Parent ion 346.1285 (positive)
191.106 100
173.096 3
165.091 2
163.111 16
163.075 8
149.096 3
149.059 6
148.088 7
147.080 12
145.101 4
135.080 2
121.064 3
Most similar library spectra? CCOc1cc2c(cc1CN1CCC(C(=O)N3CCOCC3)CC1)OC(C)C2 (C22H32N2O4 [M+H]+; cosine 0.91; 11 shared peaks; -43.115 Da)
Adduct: [M+H]+
What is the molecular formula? C18H19NO6
Assign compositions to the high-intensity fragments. 191.106 C12H15O2+; 163.111 C11H15O+; 163.075 C10H11O2+; 149.096 C10H13O+; 149.059 C9H9O2+; 148.088 C10H12O+; 147.080 C10H11O+; 145.101 C11H13+
What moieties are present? carboxylic acid, amide, benzene ring, furan
What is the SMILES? c1(C(=O)O)ccc(C(=O)NCc2cc3c(cc2OCC)CC(C)O3)o1
Instrument: Orbitrap ID-X
Collision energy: 30% (normalized)
